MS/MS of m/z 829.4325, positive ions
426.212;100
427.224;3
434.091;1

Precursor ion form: [2M+Na]+
Q: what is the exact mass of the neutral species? 403.2220
What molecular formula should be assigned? C20H29N5O4
Total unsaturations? 9
Instrument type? Bruker timsTOF Pro 2
Energy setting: 60 eV
Collision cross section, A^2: 272.6
